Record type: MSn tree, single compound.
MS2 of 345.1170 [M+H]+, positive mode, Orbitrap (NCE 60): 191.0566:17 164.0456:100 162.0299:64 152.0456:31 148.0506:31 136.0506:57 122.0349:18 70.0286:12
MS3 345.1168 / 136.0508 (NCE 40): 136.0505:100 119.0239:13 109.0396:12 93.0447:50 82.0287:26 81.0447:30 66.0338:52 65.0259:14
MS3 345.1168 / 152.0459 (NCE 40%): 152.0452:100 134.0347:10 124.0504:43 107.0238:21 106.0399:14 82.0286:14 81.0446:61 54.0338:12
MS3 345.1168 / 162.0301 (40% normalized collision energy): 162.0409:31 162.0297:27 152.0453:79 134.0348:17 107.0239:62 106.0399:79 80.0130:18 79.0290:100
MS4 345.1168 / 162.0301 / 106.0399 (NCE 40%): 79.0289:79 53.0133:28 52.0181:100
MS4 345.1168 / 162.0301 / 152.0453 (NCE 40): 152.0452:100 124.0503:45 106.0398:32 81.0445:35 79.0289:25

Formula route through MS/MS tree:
C14H16F3N4O3+, minus C8H10F3NO2 gives C6H6N3O+
C14H16F3N4O3+, minus C7H12F3NO gives C7H4N3O2+, minus C2O2 gives C5H4N3+
- Formula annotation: C14H15F3N4O3
- What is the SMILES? CC1(C)CN(C(=O)c2cnc3[nH]c(=O)[nH]c3c2)CC(C(F)(F)F)O1
